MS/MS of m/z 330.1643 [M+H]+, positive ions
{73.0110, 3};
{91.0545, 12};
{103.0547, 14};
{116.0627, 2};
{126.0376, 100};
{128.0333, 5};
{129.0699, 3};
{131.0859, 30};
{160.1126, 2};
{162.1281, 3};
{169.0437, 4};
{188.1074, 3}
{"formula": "C18H23N3OS", "fragments": "169.0437 C7H9N2OS+; 162.1281 C11H16N+; 131.0859 C10H11+; 129.0699 C10H9+; 126.0376 C6H8NS+; 103.0547 C8H7+; 91.0545 C7H7+", "smiles": "Cc1csc(C(C)NC(=O)N(C)CC2(c3ccccc3)CC2)n1", "instrument": "Bruker timsTOF Pro 2", "collision_energy": "40 eV", "ccs": "171.6"}
